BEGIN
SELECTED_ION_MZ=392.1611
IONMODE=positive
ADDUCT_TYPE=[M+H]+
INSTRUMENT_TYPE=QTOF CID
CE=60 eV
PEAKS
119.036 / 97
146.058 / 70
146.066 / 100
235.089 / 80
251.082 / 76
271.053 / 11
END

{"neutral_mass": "391.1541", "formula": "C17H24F3N3O2S", "smiles": "CC1CCC(N2CCN(S(=O)(=O)c3ccc(C(F)(F)F)nc3)CC2)CC1"}
